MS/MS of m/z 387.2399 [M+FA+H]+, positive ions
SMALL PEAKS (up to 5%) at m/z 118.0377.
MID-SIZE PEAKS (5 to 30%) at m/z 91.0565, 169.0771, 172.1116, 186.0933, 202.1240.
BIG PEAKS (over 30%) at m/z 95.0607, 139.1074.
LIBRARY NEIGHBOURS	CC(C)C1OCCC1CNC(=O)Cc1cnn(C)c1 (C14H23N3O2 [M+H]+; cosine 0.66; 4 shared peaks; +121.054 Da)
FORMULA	C20H28N4O
GROUPS	amide; tertiary amine; benzene ring; piperidine; pyrazole
NAME	1-benzyl-N-ethyl-N-[(1-methyl-1H-pyrazol-4-yl)methyl]piperidine-4-carboxamide
SMILES	CCN(Cc1cnn(C)c1)C(=O)C1CCN(Cc2ccccc2)CC1
INSTRUMENT	Bruker timsTOF Pro 2
COLLISION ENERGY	40/60 eV combined
CCS	194.4
